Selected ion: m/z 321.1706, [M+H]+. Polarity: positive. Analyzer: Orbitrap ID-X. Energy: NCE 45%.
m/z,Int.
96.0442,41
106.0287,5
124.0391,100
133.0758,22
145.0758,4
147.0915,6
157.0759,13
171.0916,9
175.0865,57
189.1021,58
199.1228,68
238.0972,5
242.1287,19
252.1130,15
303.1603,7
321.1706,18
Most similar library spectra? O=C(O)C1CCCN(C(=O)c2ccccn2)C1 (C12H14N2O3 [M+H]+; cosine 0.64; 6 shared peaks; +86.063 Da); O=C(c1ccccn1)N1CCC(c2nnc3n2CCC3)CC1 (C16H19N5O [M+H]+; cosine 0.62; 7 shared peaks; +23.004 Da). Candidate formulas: C9H18F2N10O (0.0 ppm), C15H25FO6 (-0.6 ppm), C19H20N4O (-1.2 ppm), C16H29FOS2 (-3.3 ppm), C12H17FN10 (+3.6 ppm); 15 CHNOPSFCl formulas within 5 ppm. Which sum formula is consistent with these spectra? C19H20N4O. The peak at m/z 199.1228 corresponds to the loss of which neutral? C6H6N2O. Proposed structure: Cn1c(C2CCCCN2C(=O)c2ccccn2)nc2ccccc21.
